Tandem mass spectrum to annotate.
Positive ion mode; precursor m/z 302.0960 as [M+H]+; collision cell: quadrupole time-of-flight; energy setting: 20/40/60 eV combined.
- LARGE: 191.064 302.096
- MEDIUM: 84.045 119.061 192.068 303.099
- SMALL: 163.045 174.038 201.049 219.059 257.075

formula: C15H15N3O2S
smiles: Cc1csc(-c2cccc(NC(=O)C3CCC(=O)N3)c2)n1
